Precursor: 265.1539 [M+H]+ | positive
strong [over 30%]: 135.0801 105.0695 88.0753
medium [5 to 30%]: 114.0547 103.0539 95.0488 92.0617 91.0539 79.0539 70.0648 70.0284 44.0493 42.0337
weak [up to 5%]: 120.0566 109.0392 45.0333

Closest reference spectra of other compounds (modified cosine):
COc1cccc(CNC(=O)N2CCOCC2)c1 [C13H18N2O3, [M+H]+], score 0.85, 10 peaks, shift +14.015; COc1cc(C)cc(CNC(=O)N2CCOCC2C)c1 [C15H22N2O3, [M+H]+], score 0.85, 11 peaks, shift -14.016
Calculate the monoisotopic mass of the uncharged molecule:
264.1474
Determine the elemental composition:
C14H20N2O3
Are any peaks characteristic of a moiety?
91.0539 = benzyl/tropylium
What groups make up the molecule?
methoxy; urea; benzene ring; morpholine
Structure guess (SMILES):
C(NC(=O)N1CCOCC1)c1cc(C)cc(OC)c1
Instrument:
Orbitrap ID-X
Collision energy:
NCE 60
